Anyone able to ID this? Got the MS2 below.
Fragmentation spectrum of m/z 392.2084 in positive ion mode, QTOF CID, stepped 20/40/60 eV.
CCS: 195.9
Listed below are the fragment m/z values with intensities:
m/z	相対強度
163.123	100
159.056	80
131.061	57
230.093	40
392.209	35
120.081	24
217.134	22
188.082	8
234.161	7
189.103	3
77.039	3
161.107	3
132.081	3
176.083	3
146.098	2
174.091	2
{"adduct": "[M+H]+", "neutral_mass": "391.2008", "precursor_ion": "C22H26N5O2+", "fragments": "234.161 C13H20N3O+; 230.093 C12H12N3O2+; 217.134 C13H17N2O+; 188.082 C10H10N3O+; 163.123 C10H15N2+; 159.056 C9H7N2O+; 131.061 C8H7N2+; 120.081 C8H10N+", "diagnostic_ions": "77.039 = phenyl", "formula": "C22H25N5O2", "rdbe": "13", "groups": "amide, aniline nitrogen, benzene ring, piperazine, pyrazole", "name": "2-(1H-indazol-6-yl)-N-[3-oxo-3-(4-phenylpiperazin-1-yl)propyl]acetamide", "smiles": "O=C(Cc1ccc2cn[nH]c2c1)NCCC(=O)N1CCN(c2ccccc2)CC1"}
